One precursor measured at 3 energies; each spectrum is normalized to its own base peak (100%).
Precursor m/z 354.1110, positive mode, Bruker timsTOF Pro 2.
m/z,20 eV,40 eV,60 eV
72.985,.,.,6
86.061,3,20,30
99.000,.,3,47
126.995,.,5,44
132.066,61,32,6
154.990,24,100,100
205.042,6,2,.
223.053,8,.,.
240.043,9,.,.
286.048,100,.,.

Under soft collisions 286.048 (C12H13ClNO5+) leads; under hard collisions 154.990 (C7H4ClO2+) leads.
adduct: [M+H]+
formula: C17H20ClNO5
smiles: O=C(O)C1CN(C(=O)c2cc(Cl)ccc2OC2CCCC2)CCO1
